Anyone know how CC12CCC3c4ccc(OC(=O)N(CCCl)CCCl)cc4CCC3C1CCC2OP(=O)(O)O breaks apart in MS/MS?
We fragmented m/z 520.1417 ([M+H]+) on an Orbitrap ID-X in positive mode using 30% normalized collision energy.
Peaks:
167.9977 999 C5H8Cl2NO+
62.9993 313 CH4OP+
135.1166 270 C10H15+
326.0712 97 C16H18Cl2NO2+
147.1167 70 C11H15+
300.0563 68
70.0285 48 C3H4NO+
174.0584 47
